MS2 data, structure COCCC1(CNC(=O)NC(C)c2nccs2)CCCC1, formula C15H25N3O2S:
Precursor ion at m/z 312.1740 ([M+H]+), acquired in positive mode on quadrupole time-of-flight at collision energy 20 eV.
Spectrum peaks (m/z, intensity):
m/z 109.1022 I 48; m/z 112.0222 I 527; m/z 126.1280 I 26; m/z 129.0487 I 1000; m/z 152.1075 I 209; m/z 155.0281 I 185; m/z 158.1545 I 137; m/z 312.1756 I 97
